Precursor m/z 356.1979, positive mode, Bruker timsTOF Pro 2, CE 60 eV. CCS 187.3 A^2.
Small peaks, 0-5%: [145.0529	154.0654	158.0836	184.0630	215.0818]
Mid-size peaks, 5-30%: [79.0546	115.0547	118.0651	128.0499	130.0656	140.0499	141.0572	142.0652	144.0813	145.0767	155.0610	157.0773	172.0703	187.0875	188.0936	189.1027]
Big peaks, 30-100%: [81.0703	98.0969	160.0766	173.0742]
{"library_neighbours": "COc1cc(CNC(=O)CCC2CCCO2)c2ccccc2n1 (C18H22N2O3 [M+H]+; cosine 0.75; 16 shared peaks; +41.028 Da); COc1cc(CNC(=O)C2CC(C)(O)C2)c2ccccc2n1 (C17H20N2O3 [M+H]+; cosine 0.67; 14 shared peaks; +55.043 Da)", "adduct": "[M+H]+", "candidate_formulas": "C20H25N3O3 (+2.9 ppm), C10H23F6N7 (-3.6 ppm), C20H28ClF2N (+7.9 ppm), C17H27ClFN5 (-9.2 ppm), C14H30FN3O4S (-9.8 ppm); 43 CHNOPSFCl formulas within 10 ppm", "formula": "C20H25N3O3", "smiles": "COc1cc(CNC(=O)C(NC(C)=O)C2CCCC2)c2ccccc2n1"}
